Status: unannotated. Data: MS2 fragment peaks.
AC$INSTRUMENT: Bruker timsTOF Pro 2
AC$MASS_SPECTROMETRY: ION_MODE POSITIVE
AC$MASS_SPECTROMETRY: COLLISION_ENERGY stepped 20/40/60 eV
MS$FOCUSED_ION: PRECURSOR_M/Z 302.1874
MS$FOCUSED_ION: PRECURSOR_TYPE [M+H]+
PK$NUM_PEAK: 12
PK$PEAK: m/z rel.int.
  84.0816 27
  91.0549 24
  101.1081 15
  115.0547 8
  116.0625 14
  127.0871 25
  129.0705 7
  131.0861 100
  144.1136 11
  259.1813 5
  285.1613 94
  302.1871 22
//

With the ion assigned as [M+H]+, the free molecule has mass 302.1874 - 1.0073 = 301.1801.
At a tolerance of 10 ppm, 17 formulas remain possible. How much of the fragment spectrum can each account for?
C10H23N9S +1.4 ppm, 75%
C8H25FN7O2P +3.3 ppm, 73%
C17H23N3O2 +3.6 ppm, 92%
C10H20FN9O +8.8 ppm, 57%
For C17H23N3O2, m/z 259.1813 corresponds to C16H23N2O+; C10H23N9S offers no such fragment.
C17H23N3O2 explains the most fragment signal, so it is taken as the formula (+3.6 ppm, 8 rings plus double bonds).
Formulas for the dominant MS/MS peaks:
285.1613 C17H21N2O2+, loss of ammonia (H3N)
131.0861 C10H11+, loss of C7H13N3O2
127.0871 C6H11N2O+, loss of C11H13NO
91.0549 C7H7+, loss of C10H17N3O2; benzyl/tropylium
84.0816 C5H10N+, loss of C12H14N2O2; tetrahydropyridinium (piperidine type)
Interpreted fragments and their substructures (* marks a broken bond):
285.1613 *C(=O)NC1CCN(C(=O)Cc2ccc3c(c2)CCC3)CC1
131.0861 *Cc1ccc2c(c1)CCC2
84.0816 *C1CCN(*)CC1
Our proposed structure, N(C(N)=O)C1CCN(C(=O)Cc2ccc3c(c2)CCC3)CC1, matches the formula C17H23N3O2.
